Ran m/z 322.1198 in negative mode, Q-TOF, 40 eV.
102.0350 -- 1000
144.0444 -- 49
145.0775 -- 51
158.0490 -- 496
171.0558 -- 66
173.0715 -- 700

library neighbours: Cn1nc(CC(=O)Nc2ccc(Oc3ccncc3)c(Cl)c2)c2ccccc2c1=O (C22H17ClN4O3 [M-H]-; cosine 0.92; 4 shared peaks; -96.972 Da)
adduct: [M-H]-
neutral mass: 323.1270
formula: C18H17N3O3
precursor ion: C18H16N3O3-
fragments: 173.0715 C10H9N2O-; 158.0490 C9H6N2O-; 102.0350 C7H4N-
smiles: COc1ccc(NC(=O)Cc2nn(C)c(=O)c3ccccc23)cc1
